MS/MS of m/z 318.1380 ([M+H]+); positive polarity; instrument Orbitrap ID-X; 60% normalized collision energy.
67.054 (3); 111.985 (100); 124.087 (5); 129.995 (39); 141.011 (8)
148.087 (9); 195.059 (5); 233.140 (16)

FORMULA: C15H19N5OS
SMILES: Cc1cnc(N(C)C2CCCN(C(=O)c3cscn3)C2)nc1
